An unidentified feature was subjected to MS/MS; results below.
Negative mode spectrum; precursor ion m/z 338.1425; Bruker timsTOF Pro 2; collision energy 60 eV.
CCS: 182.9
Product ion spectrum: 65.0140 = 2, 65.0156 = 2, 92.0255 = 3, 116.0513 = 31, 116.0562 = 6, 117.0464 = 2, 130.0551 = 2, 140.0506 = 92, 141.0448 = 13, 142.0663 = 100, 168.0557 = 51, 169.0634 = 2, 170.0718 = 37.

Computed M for [M-H]-: 338.1425 + 1.0073 = 339.1498
Elemental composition C18H18FN5O (+0.7 ppm, RDBE 12), picked from 43 formulas within 10 ppm.
So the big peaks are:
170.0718 C10H8N3-, loss of C8H9FN2O
168.0557 C10H6N3-, loss of C8H11FN2O
142.0663 C10H8N-, loss of C8H9FN4O
140.0506 C10H6N-, loss of C8H11FN4O
Substructure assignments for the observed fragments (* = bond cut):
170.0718 *Nc1ccnn1Cc1ccccc1*
168.0557 *Nc1ccnn1Cc1ccccc1*
So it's Cc1cccnc1CNC(=O)Nc1ccnn1Cc1ccccc1F, which fits C18H18FN5O.
